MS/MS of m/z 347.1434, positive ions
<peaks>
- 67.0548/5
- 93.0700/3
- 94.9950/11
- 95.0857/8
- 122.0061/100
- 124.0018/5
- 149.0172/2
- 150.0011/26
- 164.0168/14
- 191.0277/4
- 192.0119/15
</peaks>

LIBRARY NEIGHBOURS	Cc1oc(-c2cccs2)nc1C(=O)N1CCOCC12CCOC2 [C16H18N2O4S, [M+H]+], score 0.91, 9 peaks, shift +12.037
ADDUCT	[M+H]+
FORMULA	C18H22N2O3S
FRAGMENTS	192.0119 C9H6NO2S+, 150.0011 C7H4NOS+, 122.0061 C6H4NS+
SMILES	Cc1oc(-c2cccs2)nc1C(=O)N1CCOC2(CCCCC2)C1
INSTRUMENT	Bruker timsTOF Pro 2
COLLISION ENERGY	60 eV
CCS	183.8
